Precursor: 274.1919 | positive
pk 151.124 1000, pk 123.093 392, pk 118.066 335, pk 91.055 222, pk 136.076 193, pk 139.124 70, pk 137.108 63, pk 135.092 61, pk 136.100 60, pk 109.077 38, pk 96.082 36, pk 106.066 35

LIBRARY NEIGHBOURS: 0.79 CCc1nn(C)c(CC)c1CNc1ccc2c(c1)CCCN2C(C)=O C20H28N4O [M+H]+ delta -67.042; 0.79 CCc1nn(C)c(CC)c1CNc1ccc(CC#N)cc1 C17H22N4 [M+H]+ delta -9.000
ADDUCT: [M+H]+
CANDIDATE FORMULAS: C16H23N3O (+1.9 ppm), C15H28ClNO (-4.8 ppm), C11H23F4N3 (+6.6 ppm); 6 CHNOPSFCl formulas within 10 ppm
FORMULA: C16H23N3O
FRAGMENTS: 151.124 C9H15N2+, 123.093 C7H11N2+, 118.066 C8H8N+
RDBE: 7
SMILES: Cn1nc(CC)c(CNc2cccc(CO)c2)c1CC
INSTRUMENT: Bruker timsTOF Pro 2
COLLISION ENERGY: 40 eV
CCS: 164.8
